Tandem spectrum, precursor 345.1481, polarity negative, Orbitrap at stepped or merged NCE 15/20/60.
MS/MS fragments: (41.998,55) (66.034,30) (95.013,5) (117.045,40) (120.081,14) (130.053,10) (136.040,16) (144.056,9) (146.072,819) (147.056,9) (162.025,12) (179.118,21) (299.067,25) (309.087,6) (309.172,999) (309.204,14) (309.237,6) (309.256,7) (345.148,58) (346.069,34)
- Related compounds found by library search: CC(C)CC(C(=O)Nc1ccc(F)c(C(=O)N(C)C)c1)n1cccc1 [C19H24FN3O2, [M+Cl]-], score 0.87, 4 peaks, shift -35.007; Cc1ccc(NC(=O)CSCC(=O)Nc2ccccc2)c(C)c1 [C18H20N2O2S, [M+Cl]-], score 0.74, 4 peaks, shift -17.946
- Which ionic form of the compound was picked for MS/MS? [M+Cl]-
- Identify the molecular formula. C18H22N4O
- Which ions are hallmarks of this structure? 41.998 = cyanate
- Structure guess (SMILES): CC(C)CC(C(=O)NCc1nc2ccccc2[nH]1)n1cccc1
